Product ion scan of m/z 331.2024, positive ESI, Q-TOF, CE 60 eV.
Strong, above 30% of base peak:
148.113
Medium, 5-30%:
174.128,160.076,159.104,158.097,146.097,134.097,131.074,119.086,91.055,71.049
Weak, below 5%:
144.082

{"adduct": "[M+H]+", "formula": "C19H26N2O3", "groups": "amide; lactam; benzene ring", "smiles": "Cc1cc(C)c(N2CCC(NC(=O)CC3CCCO3)C2=O)c(C)c1", "name": "N-[2-oxo-1-(2,4,6-trimethylphenyl)pyrrolidin-3-yl]-2-(oxolan-2-yl)acetamide"}
